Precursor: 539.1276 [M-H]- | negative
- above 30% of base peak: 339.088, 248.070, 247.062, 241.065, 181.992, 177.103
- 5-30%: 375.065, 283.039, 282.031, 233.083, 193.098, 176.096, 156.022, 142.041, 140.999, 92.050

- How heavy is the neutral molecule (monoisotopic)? 540.1347
- Formula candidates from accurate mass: C25H25ClN6O4S (+0.4 ppm), C28H21ClF4N4O (+1.6 ppm), C11H27ClF5N10O3PS (+2.6 ppm), C28H23F3N2O4S (+3.4 ppm), C19H27Cl2F5N4O4 (+3.6 ppm); 332 CHNOPSFCl formulas within 5 ppm
- Predicted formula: C25H25ClN6O4S
- What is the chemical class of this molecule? Organic acids and derivatives > Carboxylic acids and derivatives > Amino acids, peptides, and analogues
- Name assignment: Pilaralisib
- Structure, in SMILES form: COc1ccc(Cl)c(Nc2nc3ccccc3nc2NS(=O)(=O)c2cccc(NC(=O)C(C)(C)N)c2)c1
- Instrument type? Orbitrap ID-X
- Collision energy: NCE 60%
